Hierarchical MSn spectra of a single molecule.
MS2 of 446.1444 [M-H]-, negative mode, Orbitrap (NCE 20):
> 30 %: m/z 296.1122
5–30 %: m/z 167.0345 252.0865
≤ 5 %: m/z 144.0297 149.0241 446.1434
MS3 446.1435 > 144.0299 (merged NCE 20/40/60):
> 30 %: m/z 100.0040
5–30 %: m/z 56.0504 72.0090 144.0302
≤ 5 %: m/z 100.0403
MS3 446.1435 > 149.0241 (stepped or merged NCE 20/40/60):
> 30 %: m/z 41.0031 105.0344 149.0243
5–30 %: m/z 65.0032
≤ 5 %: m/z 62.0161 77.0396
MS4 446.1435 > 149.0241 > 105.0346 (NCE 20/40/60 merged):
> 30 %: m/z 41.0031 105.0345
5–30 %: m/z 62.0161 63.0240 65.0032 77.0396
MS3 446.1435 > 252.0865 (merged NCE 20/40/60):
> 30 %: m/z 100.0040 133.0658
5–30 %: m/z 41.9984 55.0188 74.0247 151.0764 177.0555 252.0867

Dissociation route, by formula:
C22H24NO9- -(C17H18O5)-> C5H6NO4-
C22H24NO9- -(C14H19NO6)-> C8H5O3- -(CO2)-> C7H5O-
C22H24NO9- -(C10H10O4)-> C12H14NO5-
1. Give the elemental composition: C22H25NO9
2. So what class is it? Phenylpropanoids and polyketides > Depsides and depsidones
3. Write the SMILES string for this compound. Cc1cc(OC(=O)c2c(C)c(C)c(O)c(C)c2O)cc(O)c1C(=O)NC(C(=O)O)C(C)O
